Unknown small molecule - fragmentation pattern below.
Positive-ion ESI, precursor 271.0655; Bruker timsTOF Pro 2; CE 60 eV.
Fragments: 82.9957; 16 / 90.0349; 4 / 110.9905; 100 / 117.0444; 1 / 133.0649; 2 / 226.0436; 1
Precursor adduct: [M+H]+. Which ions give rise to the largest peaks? 110.9905 C5H3OS+, 90.0349 C6H4N+, 82.9957 C4H3S+. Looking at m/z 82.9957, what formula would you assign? C4H3S+. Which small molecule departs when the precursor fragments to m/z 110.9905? C8H8N4. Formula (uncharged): C13H10N4OS. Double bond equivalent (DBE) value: 11. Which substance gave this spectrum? N-[2-(1H-1,2,4-triazol-1-yl)phenyl]thiophene-2-carboxamide. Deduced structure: O=C(Nc1ccccc1-n1cncn1)c1cccs1.
